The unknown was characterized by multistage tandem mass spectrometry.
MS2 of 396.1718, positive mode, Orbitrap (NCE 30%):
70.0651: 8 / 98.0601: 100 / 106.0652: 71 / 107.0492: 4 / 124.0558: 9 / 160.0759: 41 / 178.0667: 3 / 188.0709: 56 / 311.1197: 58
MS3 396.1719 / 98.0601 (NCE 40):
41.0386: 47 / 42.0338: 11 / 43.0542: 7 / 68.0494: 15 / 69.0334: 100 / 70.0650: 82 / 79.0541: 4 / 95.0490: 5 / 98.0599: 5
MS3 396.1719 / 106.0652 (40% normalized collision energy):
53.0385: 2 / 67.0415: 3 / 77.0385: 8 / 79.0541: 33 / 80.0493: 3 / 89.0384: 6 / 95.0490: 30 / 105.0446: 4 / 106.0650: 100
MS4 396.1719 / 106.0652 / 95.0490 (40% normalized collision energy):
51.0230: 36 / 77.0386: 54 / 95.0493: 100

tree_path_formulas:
C22H23FN3O3+, minus C17H15FN2O2 gives C5H8NO+
C22H23FN3O3+, minus C15H15FN2O3 gives C7H8N+
Adduct: [M+H]+
Formula: C22H22FN3O3
Smiles: O=C(Nc1ccc(CN2CCCC2=O)cc1)C1CC(=O)N(c2ccccc2F)C1
